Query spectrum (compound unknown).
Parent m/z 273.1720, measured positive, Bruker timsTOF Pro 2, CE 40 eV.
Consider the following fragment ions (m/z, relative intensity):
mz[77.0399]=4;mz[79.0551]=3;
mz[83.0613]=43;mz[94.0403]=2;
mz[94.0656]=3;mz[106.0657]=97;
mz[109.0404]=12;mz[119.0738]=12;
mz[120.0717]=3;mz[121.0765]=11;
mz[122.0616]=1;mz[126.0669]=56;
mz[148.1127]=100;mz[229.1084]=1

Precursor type [M+H]+; M(neutral) = 273.1720 - 1.0073 = 272.1647 Da.
Candidates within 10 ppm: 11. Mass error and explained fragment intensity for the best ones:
C12H21FN4O2 -0.5 ppm, 99%
C15H20N4O +3.7 ppm, 98%
C12H24N4OS -8.7 ppm, 98%
Tie-break: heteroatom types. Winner C15H20N4O (+3.7 ppm, RDBE 8); runner-up C12H21FN4O2 needs more element kinds.
Fragments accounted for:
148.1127 C10H14N+, loss of C5H7N3O
126.0669 C5H8N3O+, loss of C10H13N
121.0765 C7H9N2+, loss of C8H12N2O
119.0738 C8H9N+, loss of C7H12N3O
109.0404 C5H5N2O+, loss of C10H16N2
106.0657 C7H8N+, loss of C8H13N3O
83.0613 C4H7N2+, loss of C11H14N2O
79.0551 C6H7+, loss of C9H14N4O
77.0399 C6H5+, loss of C9H16N4O; phenyl
For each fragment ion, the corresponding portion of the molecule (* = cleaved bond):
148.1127 *Cc1ccc(NCCC)cc1
126.0669 *NC(=O)c1ccnn1C
121.0765 *NCc1ccc(N*)cc1
109.0404 *C(=O)c1ccnn1C
Everything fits O=C(NCc1ccc(NCCC)cc1)c1ccnn1C, a C15H20N4O molecule.
